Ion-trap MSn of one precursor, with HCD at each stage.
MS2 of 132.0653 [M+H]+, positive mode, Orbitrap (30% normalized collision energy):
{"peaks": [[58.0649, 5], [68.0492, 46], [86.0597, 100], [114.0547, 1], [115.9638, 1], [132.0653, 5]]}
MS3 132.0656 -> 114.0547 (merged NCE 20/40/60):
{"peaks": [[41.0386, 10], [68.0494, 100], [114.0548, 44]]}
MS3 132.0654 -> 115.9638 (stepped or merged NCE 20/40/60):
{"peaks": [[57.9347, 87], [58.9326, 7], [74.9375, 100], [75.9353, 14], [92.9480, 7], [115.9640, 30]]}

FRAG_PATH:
C5H10NO3+ -(H2O)-> C5H8NO2+
Q: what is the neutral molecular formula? C5H9NO3
Which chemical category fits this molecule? Organic acids and derivatives > Carboxylic acids and derivatives > Amino acids, peptides, and analogues
SMILES: O=C(O)C1CC(O)CN1
What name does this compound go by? L-Hydroxyproline
Known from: Vicia faba, Caenorhabditis elegans, Homo sapiens
